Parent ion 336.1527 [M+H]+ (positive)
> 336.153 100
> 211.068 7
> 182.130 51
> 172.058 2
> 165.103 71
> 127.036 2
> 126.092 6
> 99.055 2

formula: C17H19F2N3O2
fragments: 126.092 C7H12NO+
smiles: Cc1nnc(CC2CCC(NC(=O)Cc3cccc(F)c3F)C2)o1
instrument: Bruker timsTOF Pro 2
collision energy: 20 eV
ccs: 174.2
